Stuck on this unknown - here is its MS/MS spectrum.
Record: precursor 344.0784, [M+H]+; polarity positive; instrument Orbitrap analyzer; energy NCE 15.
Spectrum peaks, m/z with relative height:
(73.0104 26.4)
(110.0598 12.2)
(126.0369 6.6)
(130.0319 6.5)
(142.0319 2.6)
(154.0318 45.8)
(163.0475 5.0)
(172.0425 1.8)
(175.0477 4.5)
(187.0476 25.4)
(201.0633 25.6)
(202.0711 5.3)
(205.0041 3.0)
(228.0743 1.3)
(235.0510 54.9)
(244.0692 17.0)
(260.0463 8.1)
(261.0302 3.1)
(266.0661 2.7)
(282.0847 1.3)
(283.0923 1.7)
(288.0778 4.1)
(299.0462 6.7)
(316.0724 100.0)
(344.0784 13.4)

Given [M+H]+, one obtains M = 344.0784 - 1.0073 = 343.0711 Da.
formula_candidates=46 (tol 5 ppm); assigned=C13H12F3N5OS; error=-1.0 ppm; rdbe=9
Here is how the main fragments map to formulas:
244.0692 C10H9F3N3O+, loss of C3H4N2S
201.0633 C9H8F3N2+, loss of C4H5N3OS
187.0476 C8H6F3N2+, loss of C5H7N3OS
175.0477 C7H6F3N2+, loss of C6H7N3OS
163.0475 C6H6F3N2+, loss of C7H7N3OS
Best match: Cc1nnsc1C(=O)NC1CN(c2cc(C(F)(F)F)ccn2)C1 [C13H12F3N5OS]
